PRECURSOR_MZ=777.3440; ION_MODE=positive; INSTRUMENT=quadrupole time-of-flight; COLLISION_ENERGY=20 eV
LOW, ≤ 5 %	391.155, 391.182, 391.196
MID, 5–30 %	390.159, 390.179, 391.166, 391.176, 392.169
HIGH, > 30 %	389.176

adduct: [2M+H]+
neutral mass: 388.1666
formula: C20H25ClN4O2
